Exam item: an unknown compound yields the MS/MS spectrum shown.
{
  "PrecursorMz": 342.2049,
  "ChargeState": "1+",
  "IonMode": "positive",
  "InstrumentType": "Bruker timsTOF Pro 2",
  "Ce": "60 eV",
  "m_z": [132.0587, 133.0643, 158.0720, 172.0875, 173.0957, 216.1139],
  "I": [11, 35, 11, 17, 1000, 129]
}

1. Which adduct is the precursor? [M+H]+
2. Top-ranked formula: C17H23N7O
3. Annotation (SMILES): CN(Cc1nncn1C)C(=O)c1cnc2c(c1)c(C(C)(C)C)nn2C
